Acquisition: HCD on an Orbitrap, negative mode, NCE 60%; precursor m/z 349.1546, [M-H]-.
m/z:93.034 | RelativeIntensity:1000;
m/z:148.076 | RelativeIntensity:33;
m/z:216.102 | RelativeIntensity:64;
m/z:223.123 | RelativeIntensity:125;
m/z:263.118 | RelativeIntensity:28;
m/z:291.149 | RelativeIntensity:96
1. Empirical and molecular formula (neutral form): C21H22N2O3
2. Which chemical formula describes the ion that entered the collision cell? C21H21N2O3-
3. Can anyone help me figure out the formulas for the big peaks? 291.149 C19H19N2O-; 223.123 C15H15N2-; 93.034 C6H5O-
4. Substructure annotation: amide; benzene ring
5. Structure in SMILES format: O=C(COc1ccccc1)Nc1ccc2c(c1)N(C(=O)C1CC1)CCC2
